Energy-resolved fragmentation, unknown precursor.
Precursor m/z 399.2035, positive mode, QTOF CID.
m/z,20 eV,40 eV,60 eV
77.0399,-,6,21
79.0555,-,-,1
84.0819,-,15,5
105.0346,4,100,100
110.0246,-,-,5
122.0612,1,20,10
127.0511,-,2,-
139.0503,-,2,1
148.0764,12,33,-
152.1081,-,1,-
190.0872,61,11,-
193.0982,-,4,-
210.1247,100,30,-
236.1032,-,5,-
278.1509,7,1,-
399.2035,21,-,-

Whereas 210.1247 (C10H16N3O2+) is the most intense fragment under gentle conditions, 105.0346 (C7H5O+) prevails under harsh ones.
Q: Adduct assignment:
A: [M+H]+
Q: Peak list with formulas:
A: 210.1247 C10H16N3O2+; 190.0872 C11H12NO2+; 148.0764 C9H10NO+; 122.0612 C7H8NO+; 105.0346 C7H5O+; 84.0819 C5H10N+; 77.0399 C6H5+
Q: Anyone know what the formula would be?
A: C21H26N4O4
Q: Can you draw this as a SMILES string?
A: Cc1cc(C(=O)NC2CCN(C(=O)CC(C)NC(=O)c3ccccc3)CC2)no1
